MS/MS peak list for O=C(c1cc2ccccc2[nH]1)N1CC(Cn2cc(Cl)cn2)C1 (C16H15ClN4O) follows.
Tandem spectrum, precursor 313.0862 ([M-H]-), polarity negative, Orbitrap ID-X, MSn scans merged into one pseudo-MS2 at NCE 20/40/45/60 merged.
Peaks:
LARGE (30-100%) | 41.998, 100.991, 116.051, 171.056, 313.086
MEDIUM (5-30%) | 65.014, 73.980
SMALL (0-5%) | 115.043, 144.045
